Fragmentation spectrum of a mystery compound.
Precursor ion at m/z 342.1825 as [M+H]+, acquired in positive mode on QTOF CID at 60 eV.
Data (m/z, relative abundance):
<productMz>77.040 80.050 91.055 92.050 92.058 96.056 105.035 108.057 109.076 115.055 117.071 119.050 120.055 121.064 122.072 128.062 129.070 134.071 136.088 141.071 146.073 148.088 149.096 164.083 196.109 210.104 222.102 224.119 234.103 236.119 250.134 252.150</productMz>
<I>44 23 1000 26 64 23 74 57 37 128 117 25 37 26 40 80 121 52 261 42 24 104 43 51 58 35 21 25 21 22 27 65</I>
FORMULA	C19H23N3O3
GROUPS	ester, methoxy, benzene ring
SMILES	COC(=O)C1CCc2nnc(C3OCCC3c3ccccc3)n2CC1
